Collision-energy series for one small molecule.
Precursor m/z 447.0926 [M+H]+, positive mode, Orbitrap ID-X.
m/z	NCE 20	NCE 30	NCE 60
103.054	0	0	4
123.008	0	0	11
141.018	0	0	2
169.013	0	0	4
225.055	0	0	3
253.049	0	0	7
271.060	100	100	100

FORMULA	C21H18O11
SMILES	O=C(O)C1OC(Oc2cc3oc(-c4ccccc4)cc(=O)c3c(O)c2O)C(O)C(O)C1O
NAME	Baicalin
